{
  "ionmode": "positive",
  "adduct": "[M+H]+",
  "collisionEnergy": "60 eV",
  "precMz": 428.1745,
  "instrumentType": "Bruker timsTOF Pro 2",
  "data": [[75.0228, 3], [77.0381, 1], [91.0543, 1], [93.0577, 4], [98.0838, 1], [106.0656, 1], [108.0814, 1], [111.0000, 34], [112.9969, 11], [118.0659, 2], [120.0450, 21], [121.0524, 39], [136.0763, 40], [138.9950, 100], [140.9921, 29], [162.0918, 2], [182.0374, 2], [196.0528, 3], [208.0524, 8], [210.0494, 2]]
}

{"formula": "C23H26ClN3O3", "rdbe": "12", "name": "3-[4-(4-chlorobenzoyl)-1,4-diazepan-1-yl]-1-(2-methoxyphenyl)pyrrolidin-2-one", "smiles": "COc1ccccc1N1CCC(N2CCCN(C(=O)c3ccc(Cl)cc3)CC2)C1=O"}
